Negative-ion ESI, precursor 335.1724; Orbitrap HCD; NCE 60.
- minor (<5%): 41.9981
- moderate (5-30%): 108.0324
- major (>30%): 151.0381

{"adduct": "[M-H]-", "formula": "C16H24N4O4", "precursor_ion": "C16H23N4O4-", "fragments": "151.0381 C6H5N3O2-, 108.0324 C5H4N2O-", "smiles": "COc1ncc(NC(=O)NC2CC(C)(C)OC2(C)C)cc1C(N)=O"}
